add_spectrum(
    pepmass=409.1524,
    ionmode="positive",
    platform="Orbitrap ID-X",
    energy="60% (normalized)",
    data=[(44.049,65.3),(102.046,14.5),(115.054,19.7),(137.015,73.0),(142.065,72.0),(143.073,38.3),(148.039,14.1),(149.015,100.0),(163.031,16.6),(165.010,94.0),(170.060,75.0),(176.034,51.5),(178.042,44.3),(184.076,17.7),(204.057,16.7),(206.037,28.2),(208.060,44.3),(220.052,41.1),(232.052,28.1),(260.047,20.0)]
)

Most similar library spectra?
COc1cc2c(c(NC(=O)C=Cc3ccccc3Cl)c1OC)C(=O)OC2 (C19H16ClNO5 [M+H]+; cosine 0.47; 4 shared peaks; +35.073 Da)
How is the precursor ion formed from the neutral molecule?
[M+H]+
Provide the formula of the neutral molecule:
C20H25ClN2O5
Key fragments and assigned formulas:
170.060 C11H8NO+; 142.065 C10H8N+; 44.049 C2H6N+
Compound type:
Pyridines and derivatives / Hydropyridines
Give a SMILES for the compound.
CCOC(=O)C1=C(COCCN)NC(C)=C(C(=O)OC)C1c1ccccc1Cl
Compound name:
Levamlodipine
